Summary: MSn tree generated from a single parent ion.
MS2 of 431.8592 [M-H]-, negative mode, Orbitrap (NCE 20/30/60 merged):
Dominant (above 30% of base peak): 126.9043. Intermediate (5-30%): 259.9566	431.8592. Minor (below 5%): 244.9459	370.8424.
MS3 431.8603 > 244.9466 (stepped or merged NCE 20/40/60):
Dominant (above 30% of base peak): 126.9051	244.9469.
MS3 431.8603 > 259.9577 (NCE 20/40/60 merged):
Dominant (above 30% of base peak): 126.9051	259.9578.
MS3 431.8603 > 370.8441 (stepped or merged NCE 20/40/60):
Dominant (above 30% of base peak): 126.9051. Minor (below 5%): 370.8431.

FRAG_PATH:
C9H8I2NO3- -(CH2INO2)-> C8H6IO-
C9H8I2NO3- -(CHIO2)-> C8H7INO-
C9H8I2NO3- -(CH3NO2)-> C8H5I2O-
Formula	C9H9I2NO3
Class	Carboxylic acids and derivatives
Np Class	Amino acids and Peptides; Small peptides; Aminoacids
Smiles	NC(Cc1cc(I)c(O)c(I)c1)C(=O)O
Name	3,5-Diiodo-L-tyrosine
